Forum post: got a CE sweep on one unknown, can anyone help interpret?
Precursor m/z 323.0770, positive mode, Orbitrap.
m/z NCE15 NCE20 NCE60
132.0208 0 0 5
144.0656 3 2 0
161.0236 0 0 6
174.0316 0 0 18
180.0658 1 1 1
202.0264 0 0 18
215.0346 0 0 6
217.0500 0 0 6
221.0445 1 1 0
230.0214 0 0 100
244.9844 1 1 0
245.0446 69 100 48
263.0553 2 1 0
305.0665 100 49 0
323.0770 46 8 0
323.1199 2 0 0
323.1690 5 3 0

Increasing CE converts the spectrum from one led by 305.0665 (C15H13O7+) to one led by 230.0214 (C12H6O5+).
adduct	[M+H]+
formula	C15H14O8
class	Benzopyrans / 1-benzopyrans
smiles	COC(=O)c1c(O)c(O)cc2oc3c(c(=O)c12)COC(C)(O)C3
